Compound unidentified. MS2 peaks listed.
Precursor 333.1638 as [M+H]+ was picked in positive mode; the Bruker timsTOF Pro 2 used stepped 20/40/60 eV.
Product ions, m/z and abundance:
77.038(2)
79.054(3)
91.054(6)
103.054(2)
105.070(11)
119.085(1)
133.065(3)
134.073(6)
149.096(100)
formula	C18H24N2O2S
smiles	CCc1nc(CC(=O)N(C)Cc2cc(C)c(OC)c(C)c2)cs1
name	2-(2-ethyl-1,3-thiazol-4-yl)-N-[(4-methoxy-3,5-dimethylphenyl)methyl]-N-methylacetamide
